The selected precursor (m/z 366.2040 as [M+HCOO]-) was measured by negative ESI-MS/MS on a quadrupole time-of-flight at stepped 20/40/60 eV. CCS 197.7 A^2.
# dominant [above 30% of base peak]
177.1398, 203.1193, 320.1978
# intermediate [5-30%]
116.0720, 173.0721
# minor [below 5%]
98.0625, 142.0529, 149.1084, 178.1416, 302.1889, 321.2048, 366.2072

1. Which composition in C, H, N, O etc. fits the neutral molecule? C17H27N3O3
2. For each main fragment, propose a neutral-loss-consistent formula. 320.1978 C17H26N3O3-; 302.1889 C17H24N3O2-; 203.1193 C12H15N2O-; 177.1398 C11H17N2-; 173.0721 C10H9N2O-; 116.0720 C5H10NO2-
3. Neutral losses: CH2O2 (formic acid from the adduct) to 320.1978
4. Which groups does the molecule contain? amide; alcohol; pyrrolidine; pyrimidine
5. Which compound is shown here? 2-[2-(butan-2-yl)-4,6-dimethylpyrimidin-5-yl]-1-[4-hydroxy-2-(hydroxymethyl)pyrrolidin-1-yl]ethan-1-one
6. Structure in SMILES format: CCC(C)c1nc(C)c(CC(=O)N2CC(O)CC2CO)c(C)n1
